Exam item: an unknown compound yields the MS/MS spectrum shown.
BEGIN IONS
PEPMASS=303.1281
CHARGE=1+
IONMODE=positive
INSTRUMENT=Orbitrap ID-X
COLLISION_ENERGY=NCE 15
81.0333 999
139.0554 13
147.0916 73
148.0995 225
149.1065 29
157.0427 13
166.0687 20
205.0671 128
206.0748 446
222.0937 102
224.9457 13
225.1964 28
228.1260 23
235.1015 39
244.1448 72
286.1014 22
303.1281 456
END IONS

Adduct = [M+H]+
Formula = C15H18N4OS
Smiles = CN(C)c1ccc(C=NNC(=S)NCc2ccco2)cc1
